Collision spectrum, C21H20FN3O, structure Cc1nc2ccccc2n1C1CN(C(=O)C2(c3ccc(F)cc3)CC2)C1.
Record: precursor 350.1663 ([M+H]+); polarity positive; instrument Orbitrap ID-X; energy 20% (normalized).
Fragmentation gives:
x=135.0604; ab=7,
x=163.0553; ab=13,
x=350.1660; ab=100
